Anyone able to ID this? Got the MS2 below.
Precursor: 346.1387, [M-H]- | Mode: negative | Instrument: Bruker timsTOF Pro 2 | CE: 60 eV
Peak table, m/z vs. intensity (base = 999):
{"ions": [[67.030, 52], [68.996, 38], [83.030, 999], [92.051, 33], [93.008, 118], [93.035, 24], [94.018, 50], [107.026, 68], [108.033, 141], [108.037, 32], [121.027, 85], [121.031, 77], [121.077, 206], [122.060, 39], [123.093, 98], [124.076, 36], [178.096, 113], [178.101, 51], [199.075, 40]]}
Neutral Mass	347.1457
Precursor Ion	C15H19F3N3O3-
Fragments	121.077 C7H9N2-, 108.033 C5H4N2O-, 93.008 C4HN2O-
Formula	C15H20F3N3O3
Rdbe	6
Groups	carboxylic acid; amide; piperidine; pyrazole; trifluoromethyl
Smiles	CC(C)Cn1cc(C(=O)N2CC(C(=O)O)CC(C(F)(F)F)C2)cn1
